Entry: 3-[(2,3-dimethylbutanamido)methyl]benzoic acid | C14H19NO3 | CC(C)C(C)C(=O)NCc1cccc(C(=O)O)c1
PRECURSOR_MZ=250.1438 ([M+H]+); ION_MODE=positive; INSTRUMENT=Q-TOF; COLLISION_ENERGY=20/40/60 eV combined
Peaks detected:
| m/z | rel. int. | ion |
|---|---|---|
| 71.0854 | 2 | C5H11+ |
| 77.0386 | 32 | C6H5+ |
| 79.0542 | 11 | C6H7+ |
| 89.0386 | 8 | C7H5+ |
| 91.0546 | 7 | C7H7+ |
| 106.0657 | 3 | C7H8N+ |
| 107.0498 | 13 | C7H7O+ |
| 117.0338 | 3 | C8H5O+ |
| 134.0605 | 10 | C8H8NO+ |
| 135.0446 | 86 | C8H7O2+ |
| 232.1338 | 100 | C14H18NO2+ |
| 250.1437 | 7 | C14H20NO3+ |
